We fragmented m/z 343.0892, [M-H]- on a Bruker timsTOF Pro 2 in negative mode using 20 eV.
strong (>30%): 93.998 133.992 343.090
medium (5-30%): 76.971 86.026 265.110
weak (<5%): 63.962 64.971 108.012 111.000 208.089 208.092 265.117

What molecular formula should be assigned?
C15H21ClN2O3S
Predicted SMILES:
C(C(=O)N(Cc1ccccc1Cl)C1CCCC1)S(=O)(=O)NC
Which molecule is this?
N-[(2-chlorophenyl)methyl]-N-cyclopentyl-2-(methylsulfamoyl)acetamide
